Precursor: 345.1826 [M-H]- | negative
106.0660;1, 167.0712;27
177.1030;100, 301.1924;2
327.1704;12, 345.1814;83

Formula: C19H26N2O4
Fragments: 327.1704 C19H23N2O3-; 177.1030 C10H13N2O-; 167.0712 C9H11O3-
Smiles: CCNC(=O)c1ccc(NC(=O)CC2(C(=O)O)CCCCC2)c(C)c1
Name: 1-({[4-(ethylcarbamoyl)-2-methylphenyl]carbamoyl}methyl)cyclohexane-1-carboxylic acid
Instrument: Bruker timsTOF Pro 2
Collision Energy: 20 eV
Ccs: 192.8
